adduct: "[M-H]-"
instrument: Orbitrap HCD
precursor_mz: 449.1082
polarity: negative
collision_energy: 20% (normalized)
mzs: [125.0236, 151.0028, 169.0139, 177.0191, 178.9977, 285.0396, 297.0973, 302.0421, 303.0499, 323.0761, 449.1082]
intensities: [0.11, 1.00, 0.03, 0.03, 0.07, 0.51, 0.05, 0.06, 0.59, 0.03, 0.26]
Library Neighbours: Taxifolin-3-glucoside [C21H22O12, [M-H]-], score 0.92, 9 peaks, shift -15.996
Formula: C21H22O11
Fragments: 303.0499 C15H11O7-; 302.0421 C15H10O7-; 297.0973 C14H17O7-; 285.0396 C15H9O6-; 178.9977 C8H3O5-; 177.0191 C9H5O4-; 151.0028 C7H3O4-; 125.0236 C6H5O3-
Class: Flavonoid glycosides
Smiles: CC1OC(OC2C(=O)c3c(O)cc(O)cc3OC2c2ccc(O)c(O)c2)C(O)C(O)C1O
Reported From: Smilax glabra, Vitis vinifera and others
